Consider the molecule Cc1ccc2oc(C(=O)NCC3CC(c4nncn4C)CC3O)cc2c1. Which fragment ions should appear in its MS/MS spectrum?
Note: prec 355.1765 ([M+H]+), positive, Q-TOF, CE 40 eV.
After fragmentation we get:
STRONG [30-100%]: [159.045 [C10H7O2+]	162.103 [C9H12N3+]]
MEDIUM [5-30%]: [84.056 [C3H6N3+]	147.080	205.109 [C10H13N4O+]	236.108 [C16H14NO+]	337.166 [C19H21N4O2+]]
WEAK [0-5%]: [319.156 [C19H19N4O+]]
Collision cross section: 190.1
